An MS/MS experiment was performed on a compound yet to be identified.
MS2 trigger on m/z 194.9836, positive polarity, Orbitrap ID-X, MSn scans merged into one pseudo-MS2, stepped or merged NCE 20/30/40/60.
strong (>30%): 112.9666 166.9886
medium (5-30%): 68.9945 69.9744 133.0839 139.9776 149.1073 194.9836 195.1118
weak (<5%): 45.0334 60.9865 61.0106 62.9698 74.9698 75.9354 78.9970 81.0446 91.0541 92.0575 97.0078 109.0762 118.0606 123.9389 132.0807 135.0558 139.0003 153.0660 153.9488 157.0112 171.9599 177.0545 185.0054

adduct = [M+H-H2O]+
formula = C5H3F3N2O2S
smiles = Nc1nc(C(=O)O)c(C(F)(F)F)s1
